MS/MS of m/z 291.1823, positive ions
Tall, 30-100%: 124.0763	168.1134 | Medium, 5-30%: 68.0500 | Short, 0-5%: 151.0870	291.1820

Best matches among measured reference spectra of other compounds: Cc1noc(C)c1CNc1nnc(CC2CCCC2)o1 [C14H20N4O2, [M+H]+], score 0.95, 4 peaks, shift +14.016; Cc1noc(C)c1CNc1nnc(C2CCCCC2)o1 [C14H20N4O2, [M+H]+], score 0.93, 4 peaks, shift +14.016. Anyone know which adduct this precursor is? [M+H]+. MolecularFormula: C15H22N4O2. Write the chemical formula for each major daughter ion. 168.1134 C8H14N3O+; 124.0763 C7H10NO+; 68.0500 C4H6N+. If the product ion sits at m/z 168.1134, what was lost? C7H9NO. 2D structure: CCc1onc(C)c1CNc1nnc(CC2CCCC2)o1. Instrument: Bruker timsTOF Pro 2. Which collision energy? stepped 20/40/60 eV. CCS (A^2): 175.7.
